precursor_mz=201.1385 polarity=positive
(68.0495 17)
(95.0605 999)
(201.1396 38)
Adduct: [M+H]+
Candidate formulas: C13H16N2 (-0.6 ppm)
Q: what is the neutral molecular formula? C13H16N2
Identify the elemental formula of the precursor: C13H17N2+
What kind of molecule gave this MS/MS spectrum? Benzene and substituted derivatives / Xylenes
Can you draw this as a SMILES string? Cc1cccc(C(C)c2cnc[nH]2)c1C
MS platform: Orbitrap ID-X
Energy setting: 30% (normalized)
